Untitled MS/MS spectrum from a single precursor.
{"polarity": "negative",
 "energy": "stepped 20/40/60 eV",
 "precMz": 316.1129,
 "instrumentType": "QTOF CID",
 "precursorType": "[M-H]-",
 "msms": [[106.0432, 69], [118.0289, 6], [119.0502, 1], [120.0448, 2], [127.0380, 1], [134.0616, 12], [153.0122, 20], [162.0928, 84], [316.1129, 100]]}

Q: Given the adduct [M-H]-, what is the neutral mass? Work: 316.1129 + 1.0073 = 317.1202 Da.
Elemental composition C16H19N3O2S (+1.2 ppm, RDBE 9), picked from 47 formulas within 10 ppm.
Assign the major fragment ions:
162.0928 C10H12NO-, loss of C6H6N2OS
153.0122 C6H5N2OS-, loss of C10H13NO
134.0616 C8H8NO-, loss of C8H10N2OS
118.0289 C7H4NO-, loss of C9H14N2OS
Bond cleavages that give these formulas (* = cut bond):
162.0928 *N(Cc1cccc(O)c1)C1CC1
153.0122 *C(=O)NCc1csc(C)n1
118.0289 *N(*)Cc1cccc(O)c1
We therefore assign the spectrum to Cc1nc(CNC(=O)N(Cc2cccc(O)c2)C2CC2)cs1, a compound of formula C16H19N3O2S.
